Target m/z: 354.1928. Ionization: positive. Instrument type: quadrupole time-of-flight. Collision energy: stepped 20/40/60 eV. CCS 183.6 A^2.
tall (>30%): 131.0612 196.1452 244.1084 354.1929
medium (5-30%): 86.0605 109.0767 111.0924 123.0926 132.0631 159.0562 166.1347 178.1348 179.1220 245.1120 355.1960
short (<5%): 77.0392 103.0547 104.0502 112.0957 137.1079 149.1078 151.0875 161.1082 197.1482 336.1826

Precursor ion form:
[M+H]+
Neutral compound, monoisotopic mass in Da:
353.1852
So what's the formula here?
C19H23N5O2
Which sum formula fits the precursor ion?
C19H24N5O2+
2D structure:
c1(C)c(C2OCCC2NC(=O)Cc2ccc3[nH]ncc3c2)c(C)nn1C
